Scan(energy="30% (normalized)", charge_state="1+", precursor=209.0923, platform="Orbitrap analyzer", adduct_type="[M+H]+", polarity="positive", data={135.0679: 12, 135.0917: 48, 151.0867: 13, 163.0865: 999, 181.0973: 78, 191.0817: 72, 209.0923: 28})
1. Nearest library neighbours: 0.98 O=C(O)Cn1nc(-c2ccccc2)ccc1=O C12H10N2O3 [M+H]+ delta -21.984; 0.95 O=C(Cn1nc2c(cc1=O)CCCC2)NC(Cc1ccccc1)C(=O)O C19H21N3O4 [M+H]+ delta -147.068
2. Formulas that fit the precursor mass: C10H12N2O3 (+1.1 ppm), C8H14F2N2S (+2.2 ppm), C7H13FN2O4 (-4.4 ppm)
3. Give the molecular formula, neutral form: C10H12N2O3
4. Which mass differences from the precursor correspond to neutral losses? H2O (water) to 191.0817, CO (carbon monoxide) to 181.0973, CH2O2 (formic acid (or H2O + CO)) to 163.0865
5. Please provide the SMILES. O=C(O)Cn1ncc2c(c1=O)CCCC2
